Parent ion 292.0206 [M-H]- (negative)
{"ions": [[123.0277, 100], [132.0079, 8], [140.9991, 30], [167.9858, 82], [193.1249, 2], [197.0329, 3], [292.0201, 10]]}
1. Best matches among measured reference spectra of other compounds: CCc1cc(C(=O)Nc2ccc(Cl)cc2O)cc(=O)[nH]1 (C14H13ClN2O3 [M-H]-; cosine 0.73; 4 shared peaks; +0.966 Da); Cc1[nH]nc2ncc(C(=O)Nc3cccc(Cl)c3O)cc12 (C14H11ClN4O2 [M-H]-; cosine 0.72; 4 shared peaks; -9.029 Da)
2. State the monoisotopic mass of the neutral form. 293.0277
3. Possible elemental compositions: C14H12ClNO2S (+0.5 ppm), C7H11F3NO6P (+0.9 ppm), C8H17Cl2NO4S (+8.0 ppm); 58 CHNOPSFCl formulas within 10 ppm
4. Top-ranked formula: C14H12ClNO2S
5. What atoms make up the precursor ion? C14H11ClNO2S-
6. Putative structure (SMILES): O=C(Nc1ccc(O)c(Cl)c1)c1cc2c(s1)CCC2
7. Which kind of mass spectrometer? Bruker timsTOF Pro 2
8. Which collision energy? 40 eV
9. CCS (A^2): 169.8
